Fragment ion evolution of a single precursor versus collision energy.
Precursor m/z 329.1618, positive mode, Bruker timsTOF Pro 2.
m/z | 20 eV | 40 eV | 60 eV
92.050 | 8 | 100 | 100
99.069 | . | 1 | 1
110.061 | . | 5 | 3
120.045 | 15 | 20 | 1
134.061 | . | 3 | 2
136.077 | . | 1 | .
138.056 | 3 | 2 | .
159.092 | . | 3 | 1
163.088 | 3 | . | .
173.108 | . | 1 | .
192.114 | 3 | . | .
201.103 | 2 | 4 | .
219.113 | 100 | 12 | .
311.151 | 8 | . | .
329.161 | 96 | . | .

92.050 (C6H6N+) becomes the base peak at high energy, while 219.113 (C12H15N2O2+) holds that role at low energy.
{"adduct": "[M+H]+", "fragments": "219.113 C12H15N2O2+, 120.045 C7H6NO+, 92.050 C6H6N+", "formula": "C17H20N4O3", "smiles": "C1(C)OCCN(C(=O)c2cccc(C)n2)C1c1nc(C2CC2)no1"}
